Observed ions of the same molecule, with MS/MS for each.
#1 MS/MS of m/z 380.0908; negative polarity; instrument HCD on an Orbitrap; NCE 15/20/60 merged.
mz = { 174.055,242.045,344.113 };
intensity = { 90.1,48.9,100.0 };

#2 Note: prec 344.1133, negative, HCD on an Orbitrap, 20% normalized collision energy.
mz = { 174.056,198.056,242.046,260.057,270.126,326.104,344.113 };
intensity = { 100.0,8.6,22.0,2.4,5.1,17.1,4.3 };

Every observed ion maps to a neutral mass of 345.1214 from 380.0908 as [M+Cl]-, 345.1206 from 344.1133 as [M-H]-.
Suggest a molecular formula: C18H19NO6. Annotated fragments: from the [M-H]- precursor, 326.104 C18H16NO5-, 270.126 C17H18O3-, 242.046 C13H8NO4-, 198.056 C12H8NO2-, 174.056 C10H8NO2-. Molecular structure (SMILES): CC1=C(C(=O)OCC2CCCO2)C2(O)C(=O)c3ccccc3C2(O)N1.
